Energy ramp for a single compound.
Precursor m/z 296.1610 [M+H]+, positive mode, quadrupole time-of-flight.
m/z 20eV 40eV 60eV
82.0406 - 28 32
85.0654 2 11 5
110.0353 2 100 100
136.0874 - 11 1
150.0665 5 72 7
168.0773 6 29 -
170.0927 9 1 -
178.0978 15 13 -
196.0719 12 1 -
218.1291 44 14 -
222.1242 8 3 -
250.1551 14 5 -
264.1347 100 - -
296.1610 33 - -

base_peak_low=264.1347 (C13H18N3O3+); base_peak_high=110.0353 (C4H4N3O+)
fragments	264.1347 C13H18N3O3+, 250.1551 C13H20N3O2+, 218.1291 C12H16N3O+, 196.0719 C8H10N3O3+, 178.0978 C9H12N3O+, 168.0773 C7H10N3O2+, 150.0665 C7H8N3O+, 136.0874 C7H10N3+
formula	C14H21N3O4
smiles	C(C)(C)(C(=O)O)n1cc(NC(=O)CC2(OC)CCC2)cn1
